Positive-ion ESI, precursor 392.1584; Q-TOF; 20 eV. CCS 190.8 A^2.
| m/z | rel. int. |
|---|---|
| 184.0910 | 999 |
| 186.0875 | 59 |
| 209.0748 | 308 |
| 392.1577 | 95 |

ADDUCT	[M+H]+
FORMULA	C18H25N5OS2
PRECURSOR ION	C18H26N5OS2+
GROUPS	urea, thiazole
SMILES	CCC1CCc2nc(NC(=O)N3CCCN(c4nccs4)CC3)sc2C1
